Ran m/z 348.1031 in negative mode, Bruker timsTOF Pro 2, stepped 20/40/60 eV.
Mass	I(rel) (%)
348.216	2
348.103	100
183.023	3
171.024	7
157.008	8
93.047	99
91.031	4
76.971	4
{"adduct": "[M-H]-", "formula": "C16H19N3O4S", "smiles": "CCOc1cccc(C(=O)NCCS(=O)(=O)Nc2ccccn2)c1"}
